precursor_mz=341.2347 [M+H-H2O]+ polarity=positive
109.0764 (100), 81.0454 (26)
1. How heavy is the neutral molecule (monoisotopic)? 358.2369
2. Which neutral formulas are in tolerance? C11H32FN8O2P (+2.8 ppm), C20H30N4O2 (+3.1 ppm), C20H38OS2 (+4.4 ppm), C17H34N4O2S (-6.3 ppm), C13H27FN10O (+7.4 ppm); 22 CHNOPSFCl formulas within 10 ppm
3. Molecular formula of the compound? C20H30N4O2
4. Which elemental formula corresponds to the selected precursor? C20H29N4O+
5. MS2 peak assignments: 109.0764 C6H9N2+, 81.0454 C4H5N2+
6. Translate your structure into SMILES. CC(C)c1occc1C(=O)N(C)CC1CCCN(C)C1c1cncn1C
7. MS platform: Bruker timsTOF Pro 2
8. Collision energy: 40 eV
9. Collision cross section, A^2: 179.0
